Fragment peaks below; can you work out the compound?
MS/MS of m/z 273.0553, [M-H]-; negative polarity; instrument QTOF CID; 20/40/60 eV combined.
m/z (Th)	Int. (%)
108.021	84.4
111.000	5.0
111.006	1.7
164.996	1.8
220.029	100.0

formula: C13H11ClN4O
smiles: N#CCCn1ccc(NC(=O)c2ccc(Cl)cc2)n1
